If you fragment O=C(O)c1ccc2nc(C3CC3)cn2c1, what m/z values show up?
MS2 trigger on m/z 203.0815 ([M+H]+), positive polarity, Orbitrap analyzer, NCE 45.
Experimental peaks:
HIGH (30-100%):
203.0814 / 175.0866 / 175.0502 / 157.0760
MID (5-30%):
185.0709 / 162.0422 / 159.0917 / 156.0682 / 149.0346 / 142.0527 / 138.0423 / 131.0602 / 130.0652 / 121.0396 / 117.0570 / 81.0573 / 80.0493 / 78.0336 / 65.0385
